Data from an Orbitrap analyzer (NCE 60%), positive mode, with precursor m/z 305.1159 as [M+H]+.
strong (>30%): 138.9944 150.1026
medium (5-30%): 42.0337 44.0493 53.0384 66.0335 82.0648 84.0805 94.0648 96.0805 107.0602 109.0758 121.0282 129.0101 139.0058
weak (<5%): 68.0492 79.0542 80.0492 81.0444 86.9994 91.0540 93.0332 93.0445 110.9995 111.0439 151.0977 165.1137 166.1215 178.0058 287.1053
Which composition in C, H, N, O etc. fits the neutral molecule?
C15H17ClN4O
Functional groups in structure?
amide, aniline nitrogen, benzene ring, pyrimidine, aryl chloride
Propose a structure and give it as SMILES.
Cc1cc(N(C)C)nc(CNC(=O)c2cccc(Cl)c2)n1
